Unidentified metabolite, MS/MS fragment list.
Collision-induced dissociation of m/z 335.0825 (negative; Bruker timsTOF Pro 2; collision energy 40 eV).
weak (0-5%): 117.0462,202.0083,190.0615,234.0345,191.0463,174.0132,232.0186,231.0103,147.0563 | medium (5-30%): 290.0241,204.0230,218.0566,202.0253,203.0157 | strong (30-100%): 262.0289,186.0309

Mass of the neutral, [M-H]- basis: 335.0825 + 1.0073 = 336.0898 Da
Accurate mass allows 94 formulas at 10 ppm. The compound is C14H16N4O4S (+1.6 ppm, 9 rings plus double bonds).
How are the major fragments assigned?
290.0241 C12H8N3O4S-, loss of dimethylamine or ethylamine (C2H7N)
262.0289 C11H8N3O3S-, loss of C3H7NO
218.0566 C10H8N3O3-, loss of C4H7NOS
204.0230 C9H6N3OS-, loss of C5H9NO3
202.0253 C9H4N3O3-, loss of C5H11NOS
202.0083 C9H4N3OS-, loss of C5H11NO3
186.0309 C9H4N3O2-, loss of C5H11NO2S
Pieces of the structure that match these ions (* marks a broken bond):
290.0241 *C(=O)CSc1nc2nc(C)cc(C(=O)OC)c2c(=O)[nH]1
262.0289 *CSc1nc2nc(C)cc(C(=O)OC)c2c(=O)[nH]1
218.0566 *c1nc2nc(C)cc(C(=O)OC)c2c(=O)[nH]1
204.0230 *CSc1nc2nc(C)cc(*)c2c(=O)[nH]1
The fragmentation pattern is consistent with COC(=O)c1cc(C)nc2nc(SCC(=O)N(C)C)[nH]c(=O)c12, formula C14H16N4O4S.
